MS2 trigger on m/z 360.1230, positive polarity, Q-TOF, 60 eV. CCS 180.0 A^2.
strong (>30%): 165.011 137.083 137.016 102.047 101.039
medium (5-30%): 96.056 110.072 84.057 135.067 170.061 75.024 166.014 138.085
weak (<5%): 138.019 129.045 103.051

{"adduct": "[M+H]+", "formula": "C17H18ClN5O2", "fragments": "165.011 C9H6ClO+, 137.083 C6H9N4+, 137.016 C8H6Cl+", "name": "7-[(2-chloro-1-benzofuran-3-yl)methyl]-N,3-dimethyl-5H,6H,7H,8H-[1,2,4]triazolo[4,3-a]pyrazine-6-carboxamide", "smiles": "CNC(=O)C1Cn2c(C)nnc2CN1Cc1c(Cl)oc2ccccc12"}
